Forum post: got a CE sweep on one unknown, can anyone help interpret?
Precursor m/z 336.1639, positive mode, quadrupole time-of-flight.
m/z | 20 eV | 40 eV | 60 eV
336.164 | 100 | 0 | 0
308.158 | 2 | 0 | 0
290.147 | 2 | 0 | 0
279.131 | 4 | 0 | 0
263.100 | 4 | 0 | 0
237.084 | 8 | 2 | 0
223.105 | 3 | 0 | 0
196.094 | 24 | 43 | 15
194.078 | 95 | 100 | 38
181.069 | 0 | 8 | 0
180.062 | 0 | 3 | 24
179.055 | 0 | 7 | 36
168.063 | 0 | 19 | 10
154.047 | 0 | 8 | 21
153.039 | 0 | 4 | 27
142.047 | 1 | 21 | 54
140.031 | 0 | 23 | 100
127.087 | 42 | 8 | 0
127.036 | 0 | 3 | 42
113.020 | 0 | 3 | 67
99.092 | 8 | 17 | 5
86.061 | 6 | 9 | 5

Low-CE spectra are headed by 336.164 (C16H20F2N5O+); high-CE spectra are headed by 140.031 (C7H4F2N+).
{"adduct": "[M+H]+", "formula": "C16H19F2N5O", "smiles": "CCn1cc(C(=O)NCC2CCN(c3ccc(F)c(F)c3)C2)nn1"}
